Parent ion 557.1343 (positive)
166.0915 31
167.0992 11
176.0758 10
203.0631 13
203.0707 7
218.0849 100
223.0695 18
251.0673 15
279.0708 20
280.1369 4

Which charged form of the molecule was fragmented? [2M+H]+. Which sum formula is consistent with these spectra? C12H11FN4OS. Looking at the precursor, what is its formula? C24H23F2N8O2S2+. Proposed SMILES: CN1CCN(C(=O)c2csnn2)c2ccc(F)cc21. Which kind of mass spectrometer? Bruker timsTOF Pro 2. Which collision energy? 40 eV. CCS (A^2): 215.2.
